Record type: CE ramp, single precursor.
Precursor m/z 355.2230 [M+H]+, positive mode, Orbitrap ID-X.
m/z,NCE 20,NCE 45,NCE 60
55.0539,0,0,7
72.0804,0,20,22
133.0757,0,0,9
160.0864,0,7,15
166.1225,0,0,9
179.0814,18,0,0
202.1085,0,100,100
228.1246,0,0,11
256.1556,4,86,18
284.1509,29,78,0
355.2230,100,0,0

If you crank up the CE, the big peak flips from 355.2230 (C19H27N6O+) to 202.1085 (C10H12N5+).
Annotate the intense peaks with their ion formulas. 284.1509 C15H18N5O+; 256.1556 C14H18N5+; 228.1246 C12H14N5+; 202.1085 C10H12N5+; 160.0864 C9H10N3+; 72.0804 C4H10N+. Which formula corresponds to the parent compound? C19H26N6O. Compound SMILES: n1c(N2CCC(C(=O)N3CCCC3)CC2)cncc1-n1nc(C)cc1C.
